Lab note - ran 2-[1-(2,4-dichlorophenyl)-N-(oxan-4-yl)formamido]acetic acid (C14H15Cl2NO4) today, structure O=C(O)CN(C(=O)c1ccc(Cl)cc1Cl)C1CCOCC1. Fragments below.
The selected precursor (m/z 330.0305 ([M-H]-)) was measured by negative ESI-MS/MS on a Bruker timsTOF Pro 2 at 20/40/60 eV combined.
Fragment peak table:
144.9614: 100 = C6H3Cl2-
330.0301: 80 = C14H14Cl2NO4-
286.0408: 6 = C13H14Cl2NO2-
250.0637: 5 = C13H13ClNO2-
154.0438: 4
